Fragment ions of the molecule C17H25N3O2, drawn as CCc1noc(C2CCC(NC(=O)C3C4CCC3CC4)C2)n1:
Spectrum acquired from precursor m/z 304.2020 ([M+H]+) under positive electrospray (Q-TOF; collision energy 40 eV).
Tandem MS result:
peak_mz	Int.	ion
140.108	1.00	C8H14NO+
95.086	0.47	C7H11+
165.103	0.22	C9H13N2O+
67.054	0.19	C5H7+
97.102	0.12	C7H13+
81.070	0.11	C6H9+
123.081	0.11	C8H11O+
304.203	0.10	C17H26N3O2+
206.154	0.09	C13H20NO+
122.097	0.07	C8H12N+
95.049	0.04	C6H7O+
